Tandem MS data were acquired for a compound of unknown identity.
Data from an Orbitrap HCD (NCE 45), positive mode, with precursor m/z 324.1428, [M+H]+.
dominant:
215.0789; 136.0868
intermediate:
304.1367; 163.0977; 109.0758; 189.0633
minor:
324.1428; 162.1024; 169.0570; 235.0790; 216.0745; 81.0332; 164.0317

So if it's [M+H]+, the molecule itself is 324.1428 - 1.0073 = 323.1355 Da.
Even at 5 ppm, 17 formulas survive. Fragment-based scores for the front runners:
C9H18FN7O5 +0.6 ppm, 90%
C15H16F3N5 -0.8 ppm, 98%
C10H22N5O5P -1.0 ppm, 85%
C10H22FN7S2 -2.1 ppm, 90%
C12H17F4N5O -4.3 ppm, 92%
Given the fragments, C15H16F3N5 is the most plausible formula (-0.8 ppm; RDBE 9).
Explained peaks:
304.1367 C15H16F2N5+, loss of hydrogen fluoride (FH)
215.0789 C10H10F3N2+, loss of C5H7N3
189.0633 C8H8F3N2+, loss of C7H9N3
163.0977 C8H11N4+, loss of C7H6F3N
136.0868 C7H10N3+, loss of C8H7F3N2
Possible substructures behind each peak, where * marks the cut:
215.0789 *CCN(CC*)c1ccc(C(F)(F)F)cn1
163.0977 *c1cncnc1N1CCN(*)CC1
We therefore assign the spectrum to c1ncc(C)c(N2CCN(c3ccc(C(F)(F)F)cn3)CC2)n1, a compound of formula C15H16F3N5.
